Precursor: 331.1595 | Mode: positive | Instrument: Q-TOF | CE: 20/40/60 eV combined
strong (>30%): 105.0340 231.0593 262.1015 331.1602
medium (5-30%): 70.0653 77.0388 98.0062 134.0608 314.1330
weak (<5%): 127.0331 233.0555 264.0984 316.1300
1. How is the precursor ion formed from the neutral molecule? [M+H]+
2. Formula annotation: C17H22N4OS
3. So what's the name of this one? N-[(4-{[(3-aminocyclobutyl)(methyl)amino]methyl}-1,3-thiazol-2-yl)methyl]benzamide
4. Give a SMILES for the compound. CN(Cc1csc(CNC(=O)c2ccccc2)n1)C1CC(N)C1
